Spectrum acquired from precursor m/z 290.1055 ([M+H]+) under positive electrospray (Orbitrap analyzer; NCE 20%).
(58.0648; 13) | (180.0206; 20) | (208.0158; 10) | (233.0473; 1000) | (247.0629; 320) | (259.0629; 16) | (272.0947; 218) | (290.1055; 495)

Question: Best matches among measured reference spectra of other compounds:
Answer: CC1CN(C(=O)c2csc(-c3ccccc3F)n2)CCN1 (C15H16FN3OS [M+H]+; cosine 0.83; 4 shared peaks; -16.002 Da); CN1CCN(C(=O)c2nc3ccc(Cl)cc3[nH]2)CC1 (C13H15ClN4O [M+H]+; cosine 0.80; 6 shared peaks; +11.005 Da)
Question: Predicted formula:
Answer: C15H16ClN3O
Question: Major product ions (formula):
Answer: 272.0947 C15H15ClN3+; 247.0629 C13H12ClN2O+; 233.0473 C12H10ClN2O+
Question: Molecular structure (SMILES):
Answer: CN1CCN(C(=O)c2cc(Cl)c3ccccc3n2)CC1
